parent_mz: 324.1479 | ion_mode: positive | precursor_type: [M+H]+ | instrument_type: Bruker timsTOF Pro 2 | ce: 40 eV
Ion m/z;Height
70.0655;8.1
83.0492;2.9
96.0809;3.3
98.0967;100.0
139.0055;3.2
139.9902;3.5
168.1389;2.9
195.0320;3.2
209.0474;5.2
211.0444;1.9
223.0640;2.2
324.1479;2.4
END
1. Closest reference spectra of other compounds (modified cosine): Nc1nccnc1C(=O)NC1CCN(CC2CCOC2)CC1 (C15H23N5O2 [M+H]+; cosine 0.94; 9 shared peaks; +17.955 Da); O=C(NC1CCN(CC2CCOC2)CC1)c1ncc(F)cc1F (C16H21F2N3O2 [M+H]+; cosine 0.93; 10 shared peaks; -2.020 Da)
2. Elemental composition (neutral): C16H22ClN3O2
3. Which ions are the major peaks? 209.0474 C10H10ClN2O+; 98.0967 C6H12N+; 70.0655 C4H8N+
4. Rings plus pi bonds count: 7
5. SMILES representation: O=C(NC1CCN(CC2CCOC2)CC1)c1cc(Cl)ccn1
